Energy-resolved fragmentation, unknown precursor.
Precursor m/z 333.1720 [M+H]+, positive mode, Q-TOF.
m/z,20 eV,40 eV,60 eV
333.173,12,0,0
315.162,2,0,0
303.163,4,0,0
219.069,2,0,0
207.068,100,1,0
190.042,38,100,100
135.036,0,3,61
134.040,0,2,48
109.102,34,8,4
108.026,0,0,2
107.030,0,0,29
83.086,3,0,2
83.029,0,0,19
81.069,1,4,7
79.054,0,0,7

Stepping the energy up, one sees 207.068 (C9H8FN4O+) lose its lead to 190.042 (C9H5FN3O+).
Which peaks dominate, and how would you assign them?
207.068 C9H8FN4O+, 190.042 C9H5FN3O+, 109.102 C8H13+
Provide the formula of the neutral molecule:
C17H21FN4O2
Compound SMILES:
OCC(C)(C)C(NC(=O)c1cnn(-c2ccc(F)cc2)n1)C1CC1
